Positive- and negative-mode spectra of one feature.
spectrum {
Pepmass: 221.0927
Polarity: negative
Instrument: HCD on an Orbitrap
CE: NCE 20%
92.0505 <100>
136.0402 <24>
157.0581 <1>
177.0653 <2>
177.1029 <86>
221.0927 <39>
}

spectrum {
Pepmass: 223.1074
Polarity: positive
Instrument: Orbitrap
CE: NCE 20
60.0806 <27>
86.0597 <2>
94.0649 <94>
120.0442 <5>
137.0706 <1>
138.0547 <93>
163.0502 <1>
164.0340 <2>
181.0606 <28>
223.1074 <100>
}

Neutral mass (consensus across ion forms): 222.1000 from 221.0927 as [M-H]-; 222.1001 from 223.1074 as [M+H]+
Which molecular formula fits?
C11H14N2O3
Which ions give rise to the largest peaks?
from the [M-H]- precursor, 177.1029 C10H13N2O-; 136.0402 C7H6NO2-; 92.0505 C6H6N-
SMILES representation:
CC(C)NC(=O)Nc1ccc(C(=O)O)cc1
